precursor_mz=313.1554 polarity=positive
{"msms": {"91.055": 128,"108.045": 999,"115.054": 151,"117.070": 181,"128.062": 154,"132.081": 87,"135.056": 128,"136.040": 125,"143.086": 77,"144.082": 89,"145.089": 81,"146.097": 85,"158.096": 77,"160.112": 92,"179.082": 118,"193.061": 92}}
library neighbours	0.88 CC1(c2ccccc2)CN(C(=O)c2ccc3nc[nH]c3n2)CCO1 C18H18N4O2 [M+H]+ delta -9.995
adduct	[M+H]+
neutral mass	312.1474
formula	C18H20N2O3
smiles	c1cccc(C2(C)CN(C(=O)c3cc(OC)ccn3)CCO2)c1
name	4-(4-methoxypyridine-2-carbonyl)-2-methyl-2-phenylmorpholine
instrument	Bruker timsTOF Pro 2
collision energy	40 eV
ccs	170.8
